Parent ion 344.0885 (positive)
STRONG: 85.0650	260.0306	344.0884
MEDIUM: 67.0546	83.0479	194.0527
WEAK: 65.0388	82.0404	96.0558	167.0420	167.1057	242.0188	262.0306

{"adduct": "[M+H]+", "formula": "C14H15F2N3O3S", "fragments": "260.0306 C9H8F2N3O2S+, 85.0650 C5H9O+, 83.0479 C5H7O+", "name": "3,5-difluoro-N-[1-(oxan-3-yl)-1H-pyrazol-5-yl]benzene-1-sulfonamide", "smiles": "c1cc(NS(=O)(=O)c2cc(F)cc(F)c2)n(C2CCCOC2)n1", "instrument": "Bruker timsTOF Pro 2", "collision_energy": "20/40/60 eV combined", "ccs": "173.1"}
